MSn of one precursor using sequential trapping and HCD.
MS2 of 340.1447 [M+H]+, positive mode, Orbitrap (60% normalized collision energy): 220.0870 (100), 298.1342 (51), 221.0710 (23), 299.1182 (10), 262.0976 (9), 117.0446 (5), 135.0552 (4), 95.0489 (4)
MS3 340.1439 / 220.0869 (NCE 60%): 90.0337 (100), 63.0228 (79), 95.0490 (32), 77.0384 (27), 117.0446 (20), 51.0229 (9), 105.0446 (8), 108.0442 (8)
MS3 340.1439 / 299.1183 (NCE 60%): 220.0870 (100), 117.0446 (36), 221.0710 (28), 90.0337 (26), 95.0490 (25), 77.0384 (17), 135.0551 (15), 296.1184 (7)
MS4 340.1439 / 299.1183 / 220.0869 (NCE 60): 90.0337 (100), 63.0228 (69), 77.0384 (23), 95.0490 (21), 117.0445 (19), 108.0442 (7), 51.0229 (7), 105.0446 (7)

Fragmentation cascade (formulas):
C22H18N3O+, minus C8H8O gives C14H10N3+
C22H18N3O+, minus C2H3N gives C20H15N2O+
Formula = C22H17N3O
Name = N-(2,3-diphenyl-6-quinoxalinyl)acetamide
Smiles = CC(=O)Nc1ccc2nc(-c3ccccc3)c(-c3ccccc3)nc2c1
